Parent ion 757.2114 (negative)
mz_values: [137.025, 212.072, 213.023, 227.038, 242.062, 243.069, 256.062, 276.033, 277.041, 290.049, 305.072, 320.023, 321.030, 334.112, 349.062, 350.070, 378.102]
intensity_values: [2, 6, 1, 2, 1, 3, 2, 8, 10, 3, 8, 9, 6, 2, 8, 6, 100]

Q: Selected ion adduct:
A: [2M-H]-
Q: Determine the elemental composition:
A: C18H21NO6S
Q: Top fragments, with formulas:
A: 378.102 C18H20NO6S-; 350.070 C16H16NO6S-; 320.023 C14H10NO6S-; 276.033 C13H10NO4S-; 243.069 C11H15O4S-
Q: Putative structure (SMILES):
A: CCOc1cc(S(=O)(=O)Nc2cccc(C(=O)O)c2)c(OCC)cc1C
Q: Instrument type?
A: Bruker timsTOF Pro 2
Q: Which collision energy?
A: 60 eV
Q: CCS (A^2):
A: 259.2
